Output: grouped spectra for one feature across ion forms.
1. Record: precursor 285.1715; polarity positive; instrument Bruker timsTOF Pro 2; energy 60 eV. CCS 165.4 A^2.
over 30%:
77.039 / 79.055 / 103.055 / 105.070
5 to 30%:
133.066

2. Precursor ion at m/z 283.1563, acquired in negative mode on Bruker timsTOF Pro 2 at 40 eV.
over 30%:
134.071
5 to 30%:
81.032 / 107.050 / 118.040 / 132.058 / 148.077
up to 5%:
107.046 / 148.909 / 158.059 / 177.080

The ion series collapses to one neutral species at 284.1642 from 285.1715 as [M+H]+; 284.1636 from 283.1563 as [M-H]-.
1. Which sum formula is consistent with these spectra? C16H20N4O
2. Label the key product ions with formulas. from the [M-H]- precursor, 148.077 C9H10NO-, 134.071 C7H8N3-, 132.058 C7H6N3-, 118.040 C6H4N3-
3. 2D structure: Cc1ccc(C(=O)N2CCCCC2c2nc[nH]n2)c(C)c1
